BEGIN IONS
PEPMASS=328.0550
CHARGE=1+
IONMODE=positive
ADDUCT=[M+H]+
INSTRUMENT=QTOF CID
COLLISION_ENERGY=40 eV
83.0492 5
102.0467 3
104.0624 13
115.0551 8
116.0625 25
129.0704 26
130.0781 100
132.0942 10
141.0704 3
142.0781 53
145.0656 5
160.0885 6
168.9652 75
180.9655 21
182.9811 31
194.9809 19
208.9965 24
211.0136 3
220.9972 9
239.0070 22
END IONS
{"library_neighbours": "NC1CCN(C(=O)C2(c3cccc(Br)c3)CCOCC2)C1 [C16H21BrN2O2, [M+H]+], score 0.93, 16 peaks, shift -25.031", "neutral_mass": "327.0470", "formula": "C14H18BrNO3", "fragments": "239.0070 C11H12BrO+, 208.9965 C10H10Br+, 182.9811 C8H8Br+, 180.9655 C8H6Br+, 168.9652 C7H6Br+, 142.0781 C11H10+, 130.0781 C10H10+, 129.0704 C10H9+", "smiles": "c1ccc(Br)cc1C1(C(=O)NCCO)CCOCC1"}
